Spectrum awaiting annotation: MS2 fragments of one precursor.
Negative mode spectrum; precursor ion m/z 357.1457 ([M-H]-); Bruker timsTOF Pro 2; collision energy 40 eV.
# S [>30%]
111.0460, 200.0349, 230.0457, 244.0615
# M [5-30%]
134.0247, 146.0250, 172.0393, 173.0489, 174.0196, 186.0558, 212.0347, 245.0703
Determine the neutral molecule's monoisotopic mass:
358.1529
Precursor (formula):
C19H21N2O5-
Label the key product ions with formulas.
244.0615 C13H10NO4-, 230.0457 C12H8NO4-, 200.0349 C11H6NO3-, 146.0250 C8H4NO2-, 111.0460 C6H7O2-
Write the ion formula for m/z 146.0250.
C8H4NO2-
Single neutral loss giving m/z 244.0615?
C6H11NO
MolecularFormula:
C19H22N2O5
Ring/double-bond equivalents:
10
Substructures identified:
amide, methoxy, benzene ring, pyrrolidine, furan
2D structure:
COCc1ccc(C(=O)Nc2cccc(OCC(=O)N3CCCC3)c2)o1
